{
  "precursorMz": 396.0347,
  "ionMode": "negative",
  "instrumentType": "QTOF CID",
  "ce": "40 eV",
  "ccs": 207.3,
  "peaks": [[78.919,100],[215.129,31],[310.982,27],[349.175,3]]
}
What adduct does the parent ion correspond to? [M-H]-
Calculate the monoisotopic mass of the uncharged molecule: 397.0426
Elemental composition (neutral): C19H16BrN3O2
Assigned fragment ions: 78.919 Br-
Q: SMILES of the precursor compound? O=C(Cc1ccc(Br)cc1)Nc1cccc(-c2noc(C3CC3)n2)c1
